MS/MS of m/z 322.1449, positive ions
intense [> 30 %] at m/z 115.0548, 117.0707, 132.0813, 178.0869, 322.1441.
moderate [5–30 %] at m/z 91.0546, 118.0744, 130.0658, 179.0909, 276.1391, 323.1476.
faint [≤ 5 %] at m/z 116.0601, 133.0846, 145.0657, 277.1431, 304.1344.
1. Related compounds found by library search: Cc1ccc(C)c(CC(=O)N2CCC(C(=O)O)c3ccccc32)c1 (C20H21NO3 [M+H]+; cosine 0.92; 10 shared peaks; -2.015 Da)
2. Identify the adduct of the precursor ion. [M+H]+
3. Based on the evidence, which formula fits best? C20H19NO3
4. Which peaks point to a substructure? 91.0546 = benzyl/tropylium
5. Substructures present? carboxylic acid, amide, benzene ring
6. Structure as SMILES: O=C(O)C1CN(C(=O)C2Cc3ccccc3C2)Cc2ccccc21
7. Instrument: Bruker timsTOF Pro 2
8. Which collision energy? 20/40/60 eV combined
